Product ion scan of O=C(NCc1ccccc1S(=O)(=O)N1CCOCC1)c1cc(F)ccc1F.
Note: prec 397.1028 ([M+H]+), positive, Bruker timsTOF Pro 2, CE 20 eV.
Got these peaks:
above 30% of base peak	141.015; 310.035
5-30%	88.076; 312.033
below 5%	397.103
CCS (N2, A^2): 182.4
